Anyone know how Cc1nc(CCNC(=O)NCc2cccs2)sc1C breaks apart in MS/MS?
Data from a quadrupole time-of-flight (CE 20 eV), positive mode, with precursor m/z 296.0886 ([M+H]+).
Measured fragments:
"mass","Relative intensity","Ion"
"97.011","6","C5H5S+"
"140.053","7","C7H10NS+"
"157.080","15","C7H13N2S+"
"183.060","100","C8H11N2OS+"
"185.056","5",""
"296.088","4","C13H18N3OS2+"
Collision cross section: 166.5
